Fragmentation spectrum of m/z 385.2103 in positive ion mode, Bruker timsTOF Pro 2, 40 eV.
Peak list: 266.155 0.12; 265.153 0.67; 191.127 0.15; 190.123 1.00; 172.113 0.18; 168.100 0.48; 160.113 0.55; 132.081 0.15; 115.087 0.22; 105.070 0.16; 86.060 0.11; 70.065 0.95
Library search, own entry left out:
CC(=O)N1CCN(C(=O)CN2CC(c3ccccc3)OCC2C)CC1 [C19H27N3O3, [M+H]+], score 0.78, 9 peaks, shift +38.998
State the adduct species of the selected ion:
[M+H]+
Neutral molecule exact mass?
384.2025
Which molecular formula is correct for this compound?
C20H27F3N2O2
Fragment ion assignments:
265.153 C12H20F3N2O+, 172.113 C12H14N+, 168.100 C7H13F3N+, 132.081 C9H10N+, 115.087 C5H11N2O+, 105.070 C8H9+, 86.060 C4H8NO+, 70.065 C4H8N+
Functional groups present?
amide; tertiary amine; benzene ring; morpholine; trifluoromethyl
Proposed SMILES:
CC1CN(CC(=O)NC2CCC(C(F)(F)F)CC2)CC(c2ccccc2)O1
